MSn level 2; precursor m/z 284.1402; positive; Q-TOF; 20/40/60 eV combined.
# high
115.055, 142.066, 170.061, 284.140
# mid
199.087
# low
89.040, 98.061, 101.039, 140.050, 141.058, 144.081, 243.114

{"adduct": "[M+H]+", "formula": "C16H17N3O2", "groups": "amide; benzene ring; pyridine", "smiles": "CC(=O)NC1CN(C(=O)c2cc3ccccc3nc2C)C1"}
